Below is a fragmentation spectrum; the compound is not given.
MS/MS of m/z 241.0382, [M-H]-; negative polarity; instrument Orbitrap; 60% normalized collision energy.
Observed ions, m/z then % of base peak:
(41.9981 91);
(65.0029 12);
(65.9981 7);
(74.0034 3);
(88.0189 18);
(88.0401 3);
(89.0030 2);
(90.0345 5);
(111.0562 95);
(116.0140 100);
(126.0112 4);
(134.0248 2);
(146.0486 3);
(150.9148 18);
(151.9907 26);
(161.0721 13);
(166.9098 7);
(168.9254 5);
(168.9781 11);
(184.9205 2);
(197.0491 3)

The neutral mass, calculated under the [M-H]- assumption, is 241.0382 + 1.0073 = 242.0455 Da.
Formula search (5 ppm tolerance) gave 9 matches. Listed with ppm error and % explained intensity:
C9H11N2O4P -0.7 ppm, 90%
C10H11ClN2O3 -1.4 ppm, 90%
C8H7FN4O4 +1.4 ppm, 58%
C6H9F3N4OS +2.3 ppm, 79%
Coverage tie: C10H11ClN2O3 and C9H11N2O4P. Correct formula C10H11ClN2O3, mass error -1.4 ppm, RDBE 6.
Candidate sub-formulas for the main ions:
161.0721 C9H9N2O-, loss of CHClO2
151.9907 C7H3ClNO-, loss of C3H7NO2
126.0112 C6H5ClN-, loss of C4H5NO3
116.0140 C7H2NO-, loss of C3H8ClNO2
90.0345 C6H4N-, loss of C4H6ClNO3
88.0189 C6H2N-, loss of C4H8ClNO3
41.9981 CNO-, loss of C9H10ClNO2; cyanate
Substructures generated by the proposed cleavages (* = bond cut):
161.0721 *c1ccc(NC(=O)N(C)C)cc1*
126.0112 *Nc1ccc(*)c(Cl)c1
Spectrum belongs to 2-chloro-4-[(dimethylcarbamoyl)amino]benzoic acid (C10H11ClN2O3); structure given as CN(C)C(=O)Nc1ccc(C(=O)O)c(Cl)c1.
